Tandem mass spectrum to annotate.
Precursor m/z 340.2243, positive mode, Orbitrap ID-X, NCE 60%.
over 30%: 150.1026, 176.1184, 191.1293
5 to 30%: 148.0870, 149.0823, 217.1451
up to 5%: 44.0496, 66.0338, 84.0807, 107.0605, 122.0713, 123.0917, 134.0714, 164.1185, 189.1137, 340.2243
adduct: [M+H]+
formula: C18H25N7
groups: piperazine; pyrrolidine; pyrimidine
smiles: Cc1ncnc(N2CCN(c3ccnc(N4CCCC4)n3)CC2)c1C
